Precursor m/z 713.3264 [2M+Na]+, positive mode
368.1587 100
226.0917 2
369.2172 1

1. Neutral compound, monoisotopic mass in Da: 345.1689
2. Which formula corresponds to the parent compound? C18H23N3O4
3. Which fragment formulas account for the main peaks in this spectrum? 368.1587 C18H23N3NaO4+
4. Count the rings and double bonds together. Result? 9
5. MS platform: Bruker timsTOF Pro 2
6. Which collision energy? 20 eV
7. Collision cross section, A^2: 267.3
